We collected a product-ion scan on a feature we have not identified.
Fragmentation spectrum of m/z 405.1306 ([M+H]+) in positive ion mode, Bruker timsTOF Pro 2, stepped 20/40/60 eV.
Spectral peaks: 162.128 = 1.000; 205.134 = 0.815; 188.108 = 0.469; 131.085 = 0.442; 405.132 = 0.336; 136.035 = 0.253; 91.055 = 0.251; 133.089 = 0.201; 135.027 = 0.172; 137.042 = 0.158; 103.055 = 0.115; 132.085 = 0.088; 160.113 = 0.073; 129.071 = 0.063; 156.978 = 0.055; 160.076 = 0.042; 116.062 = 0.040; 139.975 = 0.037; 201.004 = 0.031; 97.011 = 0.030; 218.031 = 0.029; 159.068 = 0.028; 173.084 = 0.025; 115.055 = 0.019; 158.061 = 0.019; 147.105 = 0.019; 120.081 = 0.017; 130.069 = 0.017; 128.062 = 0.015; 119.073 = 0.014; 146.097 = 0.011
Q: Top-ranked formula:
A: C20H24N2O3S2
Q: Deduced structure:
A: C(N(C)C(=O)NC1CC(C)S(=O)(=O)c2sccc21)C1(c2ccccc2)CC1
